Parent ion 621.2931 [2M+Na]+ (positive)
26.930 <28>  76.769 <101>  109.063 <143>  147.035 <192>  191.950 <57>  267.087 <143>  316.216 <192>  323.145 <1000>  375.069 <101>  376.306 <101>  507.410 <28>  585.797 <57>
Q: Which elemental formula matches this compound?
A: C18H21NO3
Q: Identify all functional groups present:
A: amide; methoxy; benzene ring; furan
Q: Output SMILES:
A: c1cc(C(C)N(C)C(=O)c2occ3c2CCC3)ccc1OC
Q: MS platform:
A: Bruker timsTOF Pro 2
Q: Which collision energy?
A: 20 eV
Q: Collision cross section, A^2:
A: 296.1
